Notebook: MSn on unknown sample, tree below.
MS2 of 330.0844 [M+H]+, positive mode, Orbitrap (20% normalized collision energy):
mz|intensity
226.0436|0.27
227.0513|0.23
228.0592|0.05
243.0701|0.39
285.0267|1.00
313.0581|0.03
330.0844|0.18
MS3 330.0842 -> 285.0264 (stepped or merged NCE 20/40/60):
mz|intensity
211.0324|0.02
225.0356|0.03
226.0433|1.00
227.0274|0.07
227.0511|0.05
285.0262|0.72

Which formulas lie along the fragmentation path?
C15H16N5S2+ -(C2H7N)-> C13H9N4S2+
Give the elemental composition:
C15H15N5S2
What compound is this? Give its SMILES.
c1(NNC(=S)NCC)ncnc2scc(-c3ccccc3)c12
